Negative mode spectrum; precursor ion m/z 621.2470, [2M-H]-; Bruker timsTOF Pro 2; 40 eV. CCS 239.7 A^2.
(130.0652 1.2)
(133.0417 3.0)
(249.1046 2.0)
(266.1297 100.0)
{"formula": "C17H17N3O3", "precursor_ion": "C34H33N6O6-", "smiles": "O=C(O)C1c2ccccc2CCN1C(=O)CCc1ccncn1"}
